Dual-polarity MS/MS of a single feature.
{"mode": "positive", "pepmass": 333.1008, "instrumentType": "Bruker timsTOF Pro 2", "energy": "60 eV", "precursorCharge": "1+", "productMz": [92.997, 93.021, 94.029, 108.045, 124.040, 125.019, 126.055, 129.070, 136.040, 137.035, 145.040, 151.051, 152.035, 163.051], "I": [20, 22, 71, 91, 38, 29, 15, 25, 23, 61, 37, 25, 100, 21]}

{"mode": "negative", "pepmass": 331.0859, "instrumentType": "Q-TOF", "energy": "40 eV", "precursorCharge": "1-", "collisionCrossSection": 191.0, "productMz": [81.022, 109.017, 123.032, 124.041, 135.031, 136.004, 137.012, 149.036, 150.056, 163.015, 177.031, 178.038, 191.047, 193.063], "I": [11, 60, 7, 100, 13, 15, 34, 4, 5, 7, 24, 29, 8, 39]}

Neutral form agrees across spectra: 332.0935 from 333.1008 as [M+H]+; 332.0932 from 331.0859 as [M-H]-.
{"formula": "C17H17ClN2O3", "fragments": "from the [M+H]+ precursor, 152.035 C7H6NO3+; 137.035 C6H5N2O2+; 124.040 C6H6NO2+; 108.045 C6H6NO+; 94.029 C5H4NO+", "smiles": "COc1cc(=O)[nH]cc1C(=O)NC1CC(c2cccc(Cl)c2)C1"}
